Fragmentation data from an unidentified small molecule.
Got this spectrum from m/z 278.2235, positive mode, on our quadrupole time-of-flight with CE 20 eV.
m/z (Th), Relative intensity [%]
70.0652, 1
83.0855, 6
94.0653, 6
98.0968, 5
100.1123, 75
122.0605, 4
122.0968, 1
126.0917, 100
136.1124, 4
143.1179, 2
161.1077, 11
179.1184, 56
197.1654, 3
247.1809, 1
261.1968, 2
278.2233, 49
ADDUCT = [M+H]+
FORMULA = C16H27N3O
SMILES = CC(CCc1cccn1C)NC(=O)N1CCCCCC1
